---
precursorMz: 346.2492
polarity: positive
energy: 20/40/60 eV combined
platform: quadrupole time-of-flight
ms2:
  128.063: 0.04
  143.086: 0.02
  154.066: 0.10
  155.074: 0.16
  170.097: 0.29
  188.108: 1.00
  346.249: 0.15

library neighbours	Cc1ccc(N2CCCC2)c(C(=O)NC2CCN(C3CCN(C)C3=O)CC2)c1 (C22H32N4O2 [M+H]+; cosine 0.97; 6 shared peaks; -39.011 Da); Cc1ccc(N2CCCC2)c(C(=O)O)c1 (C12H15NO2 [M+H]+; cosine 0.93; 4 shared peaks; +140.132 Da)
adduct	[M+H]+
neutral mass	345.2416
candidate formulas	C20H31N3O2 (+0.9 ppm), C17H32FN3O3 (-2.5 ppm), C18H36NO3P (-3.9 ppm), C13H28FN9O (+5.3 ppm), C16H27N9 (+8.6 ppm); 13 CHNOPSFCl formulas within 10 ppm
formula	C20H31N3O2
fragments	188.108 C12H14NO+; 170.097 C12H12N+; 155.074 C11H9N+
smiles	COCCN1CCN(C(=O)c2cc(C)ccc2N2CCCC2)CC1C
name	1-(2-methoxyethyl)-2-methyl-4-[5-methyl-2-(pyrrolidin-1-yl)benzoyl]piperazine
